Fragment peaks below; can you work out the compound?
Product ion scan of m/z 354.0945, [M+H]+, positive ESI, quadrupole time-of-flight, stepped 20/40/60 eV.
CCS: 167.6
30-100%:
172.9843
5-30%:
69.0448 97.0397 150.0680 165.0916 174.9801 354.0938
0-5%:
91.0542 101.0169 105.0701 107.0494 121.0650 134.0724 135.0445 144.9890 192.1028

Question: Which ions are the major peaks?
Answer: 172.9843 C5H5N2OS2+; 165.0916 C10H13O2+
Question: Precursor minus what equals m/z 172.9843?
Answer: C10H15NO2
Question: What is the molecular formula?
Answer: C15H19N3O3S2
Question: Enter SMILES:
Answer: COc1ccc(CCNC(=O)CSc2nnc(C)s2)cc1OC
